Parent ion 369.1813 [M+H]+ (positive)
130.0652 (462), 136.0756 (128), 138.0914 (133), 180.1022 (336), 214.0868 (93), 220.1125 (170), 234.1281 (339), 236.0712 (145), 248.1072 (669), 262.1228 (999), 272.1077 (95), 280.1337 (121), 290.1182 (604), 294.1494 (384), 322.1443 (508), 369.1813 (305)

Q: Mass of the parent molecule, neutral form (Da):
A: 368.1736
Q: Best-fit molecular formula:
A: C21H24N2O4
Q: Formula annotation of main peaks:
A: 290.1182 C19H16NO2+, 262.1228 C18H16NO+, 248.1072 C17H14NO+
Q: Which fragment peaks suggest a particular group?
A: 130.0652 = indolylmethyl (quinolinium)
Q: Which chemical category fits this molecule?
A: Alkaloids and derivatives > Vobasan alkaloids
Q: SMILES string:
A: CC=C1C[N+](C)([O-])C2Cc3c([nH]c4ccccc34)C(=O)CC1C2C(=O)OC
Q: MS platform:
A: Orbitrap ID-X
Q: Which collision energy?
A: 30% (normalized)
